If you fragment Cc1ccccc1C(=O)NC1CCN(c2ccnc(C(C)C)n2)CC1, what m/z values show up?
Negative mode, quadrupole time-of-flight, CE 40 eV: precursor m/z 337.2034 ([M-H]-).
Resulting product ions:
|peak|mz|Relative intensity [%]|label|
|---|---|---|---|
|1|91.055|44|C7H7-|
|2|133.066|41|C9H9O-|
|3|136.088|71|C7H10N3-|
|4|147.082|10|C10H11O-|
|5|160.077|24|C10H10NO-|
|6|188.107|100|C12H14NO-|
|7|189.115|73|C10H13N4-|
|8|337.202|27|C20H25N4O-|
CCS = 194.9
